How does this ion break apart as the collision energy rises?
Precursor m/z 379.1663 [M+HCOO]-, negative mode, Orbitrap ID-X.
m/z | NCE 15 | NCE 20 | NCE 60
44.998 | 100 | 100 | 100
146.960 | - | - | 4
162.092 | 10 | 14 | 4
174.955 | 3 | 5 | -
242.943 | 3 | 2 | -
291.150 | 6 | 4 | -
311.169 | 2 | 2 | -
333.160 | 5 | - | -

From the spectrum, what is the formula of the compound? C21H22N2O2
Any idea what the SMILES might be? CC(=O)N1C=Cc2ccccc2C1CC(=O)NC(C)c1ccccc1
